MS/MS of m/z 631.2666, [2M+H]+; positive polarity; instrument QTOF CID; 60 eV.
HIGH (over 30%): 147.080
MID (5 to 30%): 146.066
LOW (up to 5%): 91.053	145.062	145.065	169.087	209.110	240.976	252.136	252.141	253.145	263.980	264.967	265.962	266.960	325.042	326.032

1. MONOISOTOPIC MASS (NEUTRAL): 315.1293
2. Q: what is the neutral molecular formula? C18H21NO2S
3. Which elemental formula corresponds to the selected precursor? C36H43N2O4S2+
4. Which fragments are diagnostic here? 91.053 = benzyl/tropylium
5. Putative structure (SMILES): CS(=O)Cc1cccc(NCCc2ccc3c(c2)CCO3)c1
